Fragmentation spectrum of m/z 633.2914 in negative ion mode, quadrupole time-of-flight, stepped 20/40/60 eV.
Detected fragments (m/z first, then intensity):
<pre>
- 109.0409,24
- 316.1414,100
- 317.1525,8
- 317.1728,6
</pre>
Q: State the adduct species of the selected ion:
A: [2M-H]-
Q: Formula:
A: C15H19N5O3
Q: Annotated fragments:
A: 316.1414 C15H18N5O3-; 109.0409 C5H5N2O-
Q: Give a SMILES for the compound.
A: c1(C2OCCC2NC(=O)c2cc(C)nc(O)n2)cnn(CC)c1
Q: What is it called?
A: N-[(2R,3S)-2-(1-ethyl-1H-pyrazol-4-yl)oxolan-3-yl]-2-hydroxy-6-methylpyrimidine-4-carboxamide
